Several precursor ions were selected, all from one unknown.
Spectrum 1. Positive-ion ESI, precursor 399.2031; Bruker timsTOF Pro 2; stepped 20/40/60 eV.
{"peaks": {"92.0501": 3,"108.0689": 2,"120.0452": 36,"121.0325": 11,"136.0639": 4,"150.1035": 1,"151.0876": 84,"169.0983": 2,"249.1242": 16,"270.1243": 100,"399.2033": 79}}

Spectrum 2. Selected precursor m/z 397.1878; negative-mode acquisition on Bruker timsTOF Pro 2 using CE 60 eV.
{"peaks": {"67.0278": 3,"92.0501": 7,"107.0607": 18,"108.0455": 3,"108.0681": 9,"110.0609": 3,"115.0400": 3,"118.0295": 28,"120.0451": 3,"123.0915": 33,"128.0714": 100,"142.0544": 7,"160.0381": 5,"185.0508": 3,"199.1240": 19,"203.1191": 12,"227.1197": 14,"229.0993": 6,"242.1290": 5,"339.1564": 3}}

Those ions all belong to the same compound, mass 398.1958 from 399.2031 as [M+H]+; 398.1951 from 397.1878 as [M-H]-.
formula: C21H26N4O4
fragments: from the [M+H]+ precursor, 270.1243 C15H16N3O2+, 249.1242 C13H17N2O3+, 151.0876 C8H11N2O+, 136.0639 C7H8N2O+, 120.0452 C7H6NO+
smiles: CC(C)(C)c1cc(C(=O)Nc2ccc(C(=O)N3CCC(C(=O)O)CC3)cc2)[nH]n1
